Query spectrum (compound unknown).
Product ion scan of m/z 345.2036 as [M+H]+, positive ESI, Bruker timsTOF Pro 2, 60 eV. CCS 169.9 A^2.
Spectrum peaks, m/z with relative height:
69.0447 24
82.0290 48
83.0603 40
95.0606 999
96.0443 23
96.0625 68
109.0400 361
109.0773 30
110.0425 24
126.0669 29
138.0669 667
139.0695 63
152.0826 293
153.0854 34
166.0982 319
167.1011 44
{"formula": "C17H24N6O2", "smiles": "O(C)c1ccnc(N2CCCN(C(=O)CCc3cnn(C)c3)CC2)n1"}
